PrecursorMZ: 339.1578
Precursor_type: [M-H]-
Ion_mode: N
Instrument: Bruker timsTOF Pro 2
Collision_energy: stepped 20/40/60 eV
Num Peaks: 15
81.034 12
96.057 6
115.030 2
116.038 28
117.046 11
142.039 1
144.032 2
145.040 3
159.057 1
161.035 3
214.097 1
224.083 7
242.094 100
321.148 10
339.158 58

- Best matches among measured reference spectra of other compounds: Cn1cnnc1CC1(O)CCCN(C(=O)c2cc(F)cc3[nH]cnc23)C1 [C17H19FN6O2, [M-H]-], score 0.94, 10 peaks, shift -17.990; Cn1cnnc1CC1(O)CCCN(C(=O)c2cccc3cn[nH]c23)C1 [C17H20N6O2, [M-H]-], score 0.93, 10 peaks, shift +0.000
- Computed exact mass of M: 340.1648
- Possible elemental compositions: C17H20N6O2 (+0.9 ppm), C13H25FN2O7 (+1.5 ppm), C17H28N2OS2 (+2.3 ppm), C10H25FN8S2 (+6.8 ppm); 48 CHNOPSFCl formulas within 10 ppm
- What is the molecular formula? C17H20N6O2
- Give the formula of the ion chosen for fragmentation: C17H19N6O2-
- What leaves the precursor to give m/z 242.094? C4H7N3
- Structure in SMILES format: Cn1cnnc1CC1(O)CCCN(C(=O)c2cccc3[nH]cnc23)C1
- Proposed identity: 1-(1H-1,3-benzodiazole-4-carbonyl)-3-[(4-methyl-4H-1,2,4-triazol-3-yl)methyl]piperidin-3-ol
